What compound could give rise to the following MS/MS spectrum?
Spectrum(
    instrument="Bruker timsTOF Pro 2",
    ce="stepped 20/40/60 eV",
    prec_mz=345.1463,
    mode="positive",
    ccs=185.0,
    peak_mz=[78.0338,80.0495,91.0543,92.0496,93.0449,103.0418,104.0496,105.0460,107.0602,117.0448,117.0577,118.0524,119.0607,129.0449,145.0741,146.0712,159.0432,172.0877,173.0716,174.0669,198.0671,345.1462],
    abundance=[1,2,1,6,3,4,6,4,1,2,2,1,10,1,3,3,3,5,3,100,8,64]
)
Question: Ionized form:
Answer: [M+H]+
Question: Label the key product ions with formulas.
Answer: 198.0671 C11H8N3O+, 174.0669 C9H8N3O+, 172.0877 C10H10N3+
Question: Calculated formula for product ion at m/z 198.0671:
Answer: C11H8N3O+
Question: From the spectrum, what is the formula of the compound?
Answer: C19H16N6O
Question: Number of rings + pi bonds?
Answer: 15
Question: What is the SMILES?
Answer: Cn1ncc(C(=O)Nc2cnc(-c3ccccc3)nc2)c1-n1cccc1
